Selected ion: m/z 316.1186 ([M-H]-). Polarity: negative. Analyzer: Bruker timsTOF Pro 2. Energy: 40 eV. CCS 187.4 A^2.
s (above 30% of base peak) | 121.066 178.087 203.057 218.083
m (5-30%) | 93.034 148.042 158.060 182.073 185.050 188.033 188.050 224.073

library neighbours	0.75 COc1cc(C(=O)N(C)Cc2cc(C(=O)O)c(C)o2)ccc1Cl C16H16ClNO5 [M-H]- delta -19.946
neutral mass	317.1263
formula	C17H19NO5
fragments	224.073 C14H10NO2-; 178.087 C10H12NO2-; 158.060 C10H8NO-; 121.066 C8H9O-; 93.034 C6H5O-
groups	carboxylic acid, amide, methoxy, benzene ring, furan
smiles	c1c(OC)ccc(C(=O)N(C)Cc2cc(C(=O)O)c(C)o2)c1C
name	5-{[1-(4-methoxy-2-methylphenyl)-N-methylformamido]methyl}-2-methylfuran-3-carboxylic acid
